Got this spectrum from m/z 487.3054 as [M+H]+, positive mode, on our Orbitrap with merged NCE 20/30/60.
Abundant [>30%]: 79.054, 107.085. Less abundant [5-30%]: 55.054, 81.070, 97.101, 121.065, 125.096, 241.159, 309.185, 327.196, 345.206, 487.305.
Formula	C29H42O6
Fragments	327.196 C21H27O3+; 309.185 C21H25O2+; 107.085 C8H11+; 79.054 C6H7+; 55.054 C4H7+
Name	Hydrocortisone cypionate
Smiles	CC12CCC(=O)C=C1CCC1C2C(O)CC2(C)C1CCC2(O)C(=O)COC(=O)CCC1CCCC1
